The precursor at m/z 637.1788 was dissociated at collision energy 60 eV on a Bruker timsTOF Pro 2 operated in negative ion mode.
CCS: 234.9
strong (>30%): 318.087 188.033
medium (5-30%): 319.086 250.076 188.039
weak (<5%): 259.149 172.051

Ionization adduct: [2M-H]-. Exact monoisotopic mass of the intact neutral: 319.0932. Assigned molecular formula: C16H12F3N3O. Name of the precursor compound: N-[(1H-1,3-benzodiazol-2-yl)methyl]-3-(trifluoromethyl)benzamide. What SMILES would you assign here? O=C(NCc1nc2ccccc2[nH]1)c1cccc(C(F)(F)F)c1.
